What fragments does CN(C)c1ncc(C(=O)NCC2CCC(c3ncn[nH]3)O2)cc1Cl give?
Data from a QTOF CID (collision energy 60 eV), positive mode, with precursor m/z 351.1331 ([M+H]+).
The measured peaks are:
92.0503(25),119.0610(31),120.0687(17),126.0112(18),127.0190(21),128.0268(14),140.0142(14),183.0327(100)
CCS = 186.8
